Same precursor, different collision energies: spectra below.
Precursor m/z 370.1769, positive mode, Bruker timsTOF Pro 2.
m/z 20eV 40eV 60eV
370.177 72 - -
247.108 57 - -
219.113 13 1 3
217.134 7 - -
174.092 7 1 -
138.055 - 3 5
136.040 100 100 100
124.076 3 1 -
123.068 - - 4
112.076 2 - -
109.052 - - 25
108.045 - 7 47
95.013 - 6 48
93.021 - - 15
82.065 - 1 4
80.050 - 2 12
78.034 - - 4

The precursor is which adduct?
[M+H]+
Annotate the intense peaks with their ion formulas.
247.108 C13H15N2O3+, 219.113 C12H15N2O2+, 136.040 C7H6NO2+, 109.052 C6H7NO+, 108.045 C6H6NO+, 93.021 C5H3NO+, 80.050 C5H6N+
Which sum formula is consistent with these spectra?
C20H23N3O4
Any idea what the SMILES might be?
COc1ccc(C(=O)N2CCC(C(=O)Nc3ccccc3OC)CC2)cn1
